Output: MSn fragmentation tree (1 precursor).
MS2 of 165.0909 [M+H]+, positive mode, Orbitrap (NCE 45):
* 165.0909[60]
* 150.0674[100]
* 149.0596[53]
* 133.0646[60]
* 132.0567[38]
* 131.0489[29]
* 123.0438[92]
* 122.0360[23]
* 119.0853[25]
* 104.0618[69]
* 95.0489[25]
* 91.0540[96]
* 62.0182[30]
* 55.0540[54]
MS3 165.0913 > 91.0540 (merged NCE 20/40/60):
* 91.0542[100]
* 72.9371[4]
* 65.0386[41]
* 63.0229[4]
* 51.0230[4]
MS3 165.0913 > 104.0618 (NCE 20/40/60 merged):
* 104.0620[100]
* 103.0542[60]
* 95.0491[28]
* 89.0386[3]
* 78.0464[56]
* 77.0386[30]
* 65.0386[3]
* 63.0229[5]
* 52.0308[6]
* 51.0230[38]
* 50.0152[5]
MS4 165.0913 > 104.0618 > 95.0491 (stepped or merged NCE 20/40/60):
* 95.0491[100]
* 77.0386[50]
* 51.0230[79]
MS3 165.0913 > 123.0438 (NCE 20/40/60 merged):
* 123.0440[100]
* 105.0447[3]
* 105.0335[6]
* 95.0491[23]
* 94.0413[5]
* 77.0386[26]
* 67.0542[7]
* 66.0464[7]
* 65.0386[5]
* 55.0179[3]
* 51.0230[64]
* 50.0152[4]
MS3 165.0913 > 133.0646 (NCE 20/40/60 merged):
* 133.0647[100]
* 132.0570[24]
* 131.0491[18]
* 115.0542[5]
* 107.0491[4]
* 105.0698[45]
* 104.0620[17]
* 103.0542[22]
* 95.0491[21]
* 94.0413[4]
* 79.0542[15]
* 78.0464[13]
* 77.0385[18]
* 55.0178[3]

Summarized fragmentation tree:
C10H13O2+ -(C3H6O2)-> C7H7+
C10H13O2+ -(C2H5O2)-> C8H8+
C10H13O2+ -(C3H6)-> C7H7O2+
C10H13O2+ -(CH4O)-> C9H9O+
So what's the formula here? C10H12O2. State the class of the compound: Hydrocarbon derivatives > Tropones > Tropolones. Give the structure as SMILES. CC(C)c1cccc(O)c(=O)c1. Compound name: hinokitiol.
